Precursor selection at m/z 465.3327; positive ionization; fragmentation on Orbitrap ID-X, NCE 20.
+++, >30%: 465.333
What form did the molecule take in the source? [M+H]+
Which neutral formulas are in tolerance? C27H40N6O (-2.0 ppm), C19H41FN8O4 (+4.2 ppm), C26H53ClS2 (-4.9 ppm), C26H44F4O2 (-5.0 ppm); 25 CHNOPSFCl formulas within 5 ppm
Molecular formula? C27H40N6O
